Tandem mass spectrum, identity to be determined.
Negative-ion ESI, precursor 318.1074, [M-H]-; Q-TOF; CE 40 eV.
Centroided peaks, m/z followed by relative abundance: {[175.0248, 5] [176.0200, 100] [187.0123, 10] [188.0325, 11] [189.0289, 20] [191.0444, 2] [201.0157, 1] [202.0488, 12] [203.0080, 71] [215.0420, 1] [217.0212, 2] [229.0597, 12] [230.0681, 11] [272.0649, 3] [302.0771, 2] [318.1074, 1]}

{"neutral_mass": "319.1144", "precursor_ion": "C13H15F3N3O3-", "fragments": "203.0080 C7H2F3N2O2-; 189.0289 C7H4F3N2O-; 176.0200 C6H3F3N2O-", "formula": "C13H16F3N3O3", "rdbe": "6", "groups": "methoxy; urea; pyridine; morpholine; trifluoromethyl", "smiles": "COc1cc(C(F)(F)F)ncc1NC(=O)N1CCOCC1C", "name": "N-[4-methoxy-6-(trifluoromethyl)pyridin-3-yl]-3-methylmorpholine-4-carboxamide"}
